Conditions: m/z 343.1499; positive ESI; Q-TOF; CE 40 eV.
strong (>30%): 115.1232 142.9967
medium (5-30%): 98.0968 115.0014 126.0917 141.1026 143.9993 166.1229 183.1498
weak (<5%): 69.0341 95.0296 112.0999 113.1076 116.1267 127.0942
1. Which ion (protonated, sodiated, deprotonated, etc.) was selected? [M+H]+
2. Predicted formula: C16H23FN2O3S
3. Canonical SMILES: CC1CN(C(=O)CC(C)S(=O)(=O)c2ccc(F)cc2)CC(C)N1
4. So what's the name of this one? 1-(3,5-dimethylpiperazin-1-yl)-3-(4-fluorobenzenesulfonyl)butan-1-one
